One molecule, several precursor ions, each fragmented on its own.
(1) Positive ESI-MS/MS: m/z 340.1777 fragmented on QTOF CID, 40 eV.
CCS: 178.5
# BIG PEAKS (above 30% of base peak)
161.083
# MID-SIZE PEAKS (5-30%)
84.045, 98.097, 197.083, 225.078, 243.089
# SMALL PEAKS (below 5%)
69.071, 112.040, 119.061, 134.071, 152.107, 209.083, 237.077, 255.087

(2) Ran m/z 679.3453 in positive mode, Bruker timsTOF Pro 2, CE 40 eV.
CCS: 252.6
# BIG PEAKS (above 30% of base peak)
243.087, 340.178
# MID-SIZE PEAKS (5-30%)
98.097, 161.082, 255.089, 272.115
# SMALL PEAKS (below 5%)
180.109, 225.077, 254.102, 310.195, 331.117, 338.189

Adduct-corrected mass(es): 339.1704 from 340.1777 as [M+H]+, 339.1690 from 679.3453 as [2M+H]+.
formula: C18H21N5O2
fragments: from the [2M+H]+ precursor, 340.178 C18H22N5O2+, 272.115 C13H14N5O2+, 243.087 C12H11N4O2+, 161.082 C8H9N4+, 98.097 C6H12N+
smiles: O=C(Nc1ccccc1-c1nnc[nH]1)C1CC(=O)N(C2CCCC2)C1
